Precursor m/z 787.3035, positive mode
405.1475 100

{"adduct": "[2M+Na]+", "formula": "C19H22N6OS", "instrument": "Bruker timsTOF Pro 2", "collision_energy": "20 eV", "ccs": "282.1"}
